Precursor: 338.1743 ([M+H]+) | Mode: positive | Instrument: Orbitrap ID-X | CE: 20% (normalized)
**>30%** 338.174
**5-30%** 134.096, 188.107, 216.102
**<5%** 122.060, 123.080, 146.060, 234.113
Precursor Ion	C21H24NO3+
Formula	C21H23NO3
Groups	ester; lactam; benzene ring
Smiles	Cc1ccc(N2CC(C(=O)Oc3cc(C)ccc3C)CC2=O)c(C)c1
